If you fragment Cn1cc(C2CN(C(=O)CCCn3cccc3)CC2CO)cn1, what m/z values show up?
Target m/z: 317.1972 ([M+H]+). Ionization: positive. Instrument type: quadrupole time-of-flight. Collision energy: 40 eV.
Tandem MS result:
#MZ, int, annotation
83.0605, 5.0, C4H7N2+
86.0596, 5.3, C4H8NO+
94.0652, 6.7, C6H8N+
95.0605, 28.8, C5H7N2+
98.0602, 54.8, C5H8NO+
106.0651, 5.8, C7H8N+
118.0655, 5.9, C8H8N+
121.0764, 44.2, C7H9N2+
135.0921, 26.3, C8H11N2+
136.0761, 21.4, C8H10NO+
147.0921, 23.2, C9H11N2+
153.1027, 14.4, C8H13N2O+
165.1028, 14.0, C9H13N2O+
182.1295, 5.7, C9H16N3O+
220.1452, 6.3, C12H18N3O+
250.1557, 100.0, C13H20N3O2+
CCS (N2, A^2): 176.1
